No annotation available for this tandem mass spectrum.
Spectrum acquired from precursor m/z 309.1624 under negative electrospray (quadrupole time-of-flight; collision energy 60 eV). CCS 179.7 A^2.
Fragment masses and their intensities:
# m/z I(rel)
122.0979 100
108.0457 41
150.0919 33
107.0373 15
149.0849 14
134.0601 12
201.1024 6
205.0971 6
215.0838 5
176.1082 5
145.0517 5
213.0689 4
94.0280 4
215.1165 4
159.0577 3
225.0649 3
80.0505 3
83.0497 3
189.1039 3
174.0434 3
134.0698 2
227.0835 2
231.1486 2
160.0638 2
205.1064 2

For [M-H]- the neutral molecule weighs 309.1624 + 1.0073 = 310.1697.
Elemental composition C16H23FN2O3 (+1.3 ppm, RDBE 6), picked from 26 formulas within 10 ppm.
Subformula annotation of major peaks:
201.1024 C12H13N2O-, loss of C4H9FO2
150.0919 C9H12NO-, loss of C7H10FNO2
149.0849 C9H11NO-, loss of C7H11FNO2
134.0601 C8H8NO-, loss of C8H14FNO2
122.0979 C8H12N-, loss of C8H10FNO3
108.0457 C6H6NO-, loss of C10H16FNO2
107.0373 C6H5NO-, loss of C10H17FNO2
Assigned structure CC(C)Cc1cc(C(=O)N2CCCC(F)(CO)C2)cc(O)n1; molecular formula C16H23FN2O3.
